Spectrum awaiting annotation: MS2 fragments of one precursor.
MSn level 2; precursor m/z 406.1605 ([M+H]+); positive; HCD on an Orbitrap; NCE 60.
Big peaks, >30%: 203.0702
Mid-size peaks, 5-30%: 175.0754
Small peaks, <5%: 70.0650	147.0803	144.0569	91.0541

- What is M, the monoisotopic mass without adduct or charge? 405.1536
- Which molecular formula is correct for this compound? C19H23N3O7
- IHD? 10
- Assigned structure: Cc1cc(O)c2c(C)c(CC(=O)NC(CCCNC(N)=O)C(=O)O)c(=O)oc2c1
- What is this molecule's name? EiM07-28518
